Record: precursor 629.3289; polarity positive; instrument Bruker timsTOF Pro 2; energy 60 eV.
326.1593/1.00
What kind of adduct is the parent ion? [2M+Na]+. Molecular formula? C15H21N5O2. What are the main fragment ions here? 326.1593 C15H21N5NaO2+. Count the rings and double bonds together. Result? 8.
